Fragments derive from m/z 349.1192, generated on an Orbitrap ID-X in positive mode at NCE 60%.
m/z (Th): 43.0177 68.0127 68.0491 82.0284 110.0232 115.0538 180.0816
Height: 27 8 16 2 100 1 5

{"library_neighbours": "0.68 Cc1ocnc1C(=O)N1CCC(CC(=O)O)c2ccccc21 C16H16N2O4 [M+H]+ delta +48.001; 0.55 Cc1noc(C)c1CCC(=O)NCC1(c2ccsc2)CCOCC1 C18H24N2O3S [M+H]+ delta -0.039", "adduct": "[M+H]+", "formula": "C17H17FN2O5", "fragments": "110.0232 C5H4NO2+, 68.0491 C4H6N+, 43.0177 C2H3O+", "smiles": "COC(=O)C1CC(Oc2ccccc2F)CN1C(=O)c1cc(C)on1"}
